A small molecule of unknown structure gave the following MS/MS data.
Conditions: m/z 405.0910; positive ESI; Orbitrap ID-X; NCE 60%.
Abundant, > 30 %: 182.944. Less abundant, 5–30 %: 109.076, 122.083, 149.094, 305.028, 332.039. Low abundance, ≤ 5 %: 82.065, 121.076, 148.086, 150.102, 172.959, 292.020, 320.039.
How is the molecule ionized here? [M+H]+
So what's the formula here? C18H21BrN4O2
What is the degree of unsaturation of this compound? 10
Proposed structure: C1c2c(nc(CNC(=O)CC)n2C)CCN1C(=O)c1cccc(Br)c1
What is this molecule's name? N-{[5-(3-BROMOBENZOYL)-3-METHYL-3H,4H,5H,6H,7H-IMIDAZO[4,5-C]PYRIDIN-2-YL]METHYL}PROPANAMIDE
